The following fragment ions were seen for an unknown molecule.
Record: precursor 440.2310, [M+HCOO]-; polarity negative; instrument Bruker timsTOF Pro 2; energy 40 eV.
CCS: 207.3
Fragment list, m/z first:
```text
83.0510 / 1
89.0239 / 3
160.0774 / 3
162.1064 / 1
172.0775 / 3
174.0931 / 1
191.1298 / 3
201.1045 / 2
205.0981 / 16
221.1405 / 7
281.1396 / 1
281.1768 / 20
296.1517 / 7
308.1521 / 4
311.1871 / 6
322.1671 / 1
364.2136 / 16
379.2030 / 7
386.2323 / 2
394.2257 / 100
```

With [M+HCOO]- as the ion type, we get M = 440.2310 - 44.9982 = 395.2328.
Taking C22H29N5O2 from the 36 candidates at 10 ppm (+1.7 ppm error, RDBE 11).
Peak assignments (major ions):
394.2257 C22H28N5O2-, loss of formic acid from the adduct (CH2O2)
364.2136 C21H26N5O-, loss of C2H4O3
311.1871 C18H23N4O-, loss of C5H7NO3
308.1521 C17H18N5O-, loss of C6H12O3
296.1517 C16H18N5O-, loss of C7H12O3
281.1768 C17H21N4-, loss of C6H9NO4
221.1405 C11H17N4O-, loss of C12H13NO3
For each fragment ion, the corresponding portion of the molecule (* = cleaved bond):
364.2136 *C1CCCN(c2cc(N(C)Cc3ccc(C(=O)NC4CC4)cc3)ncn2)C1
311.1871 *c1ccc(CN(C)c2cc(N3CCCC(CO)C3)ncn2)cc1
296.1517 *N(*)c1cc(N(C)Cc2ccc(C(=O)NC3CC3)cc2)ncn1
281.1768 *c1ccc(CN(C)c2cc(N3CCCC(*)C3)ncn2)cc1
Conclusion: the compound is CN(Cc1ccc(C(=O)NC2CC2)cc1)c1cc(N2CCCC(CO)C2)ncn1, formula C22H29N5O2.
